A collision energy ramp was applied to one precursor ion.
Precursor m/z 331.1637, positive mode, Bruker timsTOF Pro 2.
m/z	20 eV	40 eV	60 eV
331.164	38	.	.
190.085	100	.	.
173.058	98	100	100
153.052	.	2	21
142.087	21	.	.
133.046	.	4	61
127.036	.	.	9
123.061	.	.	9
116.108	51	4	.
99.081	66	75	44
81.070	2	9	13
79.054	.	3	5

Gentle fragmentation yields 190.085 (C9H11F3N+) as the main ion, while stronger fragmentation makes 173.058 (C9H8F3+) the main ion.
Name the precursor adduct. [M+H]+
Identify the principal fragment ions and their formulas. 190.085 C9H11F3N+, 173.058 C9H8F3+, 142.087 C7H12NO2+, 116.108 C6H14NO+, 99.081 C6H11O+, 81.070 C6H9+
Identify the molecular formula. C16H21F3N2O2
Best-matching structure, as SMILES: Cc1cc(C(F)(F)F)ccc1CNC(=O)NCC1CCOCC1
